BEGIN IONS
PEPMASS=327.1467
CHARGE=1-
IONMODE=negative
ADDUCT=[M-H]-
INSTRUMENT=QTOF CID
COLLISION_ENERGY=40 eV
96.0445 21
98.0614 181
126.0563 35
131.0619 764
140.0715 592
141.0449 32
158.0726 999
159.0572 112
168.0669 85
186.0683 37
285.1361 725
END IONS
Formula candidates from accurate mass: C17H20N4O3 (+1.3 ppm), C14H24ClF3N2O (+3.2 ppm), C15H25N2O4P (-3.7 ppm), C12H20F4N4O2 (+5.3 ppm), C15H19F3N4O (+8.8 ppm); 44 CHNOPSFCl formulas within 10 ppm. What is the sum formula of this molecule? C17H20N4O3. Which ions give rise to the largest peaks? 285.1361 C15H17N4O2-; 158.0726 C9H8N3-; 140.0715 C7H10NO2-. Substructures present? amide, alcohol, benzene ring, piperidine, pyrazole. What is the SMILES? CC(=O)N1CCCC(O)(C(=O)Nc2cnn(-c3ccccc3)c2)C1.
